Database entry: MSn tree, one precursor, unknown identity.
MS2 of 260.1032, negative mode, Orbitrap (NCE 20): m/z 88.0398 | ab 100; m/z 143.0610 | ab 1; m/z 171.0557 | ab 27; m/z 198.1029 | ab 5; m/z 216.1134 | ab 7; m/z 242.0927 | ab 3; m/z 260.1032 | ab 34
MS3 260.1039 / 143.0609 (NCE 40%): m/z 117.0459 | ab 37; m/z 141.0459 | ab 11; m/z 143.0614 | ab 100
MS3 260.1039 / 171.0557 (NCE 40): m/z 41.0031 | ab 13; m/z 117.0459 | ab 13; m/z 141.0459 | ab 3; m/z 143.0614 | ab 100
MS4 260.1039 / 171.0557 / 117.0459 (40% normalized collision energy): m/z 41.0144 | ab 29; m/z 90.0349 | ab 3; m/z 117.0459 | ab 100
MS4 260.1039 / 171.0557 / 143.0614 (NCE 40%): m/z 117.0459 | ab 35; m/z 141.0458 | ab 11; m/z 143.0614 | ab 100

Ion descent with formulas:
C13H14N3O3-, minus C4H7NO3 gives C9H7N2-
C13H14N3O3-, minus C3H7NO2 gives C10H7N2O-, minus C3H2O gives C7H5N2-
C13H14N3O3-, minus C3H7NO2 gives C10H7N2O-, minus CO gives C9H7N2-
{"adduct": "[M-H]-", "formula": "C13H15N3O3", "smiles": "CC(NC(=O)CCc1nc2ccccc2[nH]1)C(=O)O"}
